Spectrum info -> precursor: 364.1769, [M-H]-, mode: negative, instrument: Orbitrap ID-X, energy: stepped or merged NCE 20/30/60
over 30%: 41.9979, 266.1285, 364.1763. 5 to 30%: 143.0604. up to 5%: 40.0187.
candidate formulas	C12H24F5N5O2 (-2.3 ppm), C20H23N5O2 (-2.7 ppm), C13H28FN7S2 (+2.8 ppm), C11H25FN9O2P (-3.0 ppm); 21 CHNOPSFCl formulas within 5 ppm
formula	C20H23N5O2
fragments	266.1285 C16H16N3O-, 143.0604 C9H7N2-, 41.9979 CNO-
groups	amide; benzene ring; pyrazole
smiles	CCc1noc(C2(NC(=O)c3cc(-c4ccccc4)n[nH]3)CCCCC2)n1
name	N-[1-(3-ETHYL-1,2,4-OXADIAZOL-5-YL)CYCLOHEXYL]-3-PHENYL-1H-PYRAZOLE-5-CARBOXAMIDE
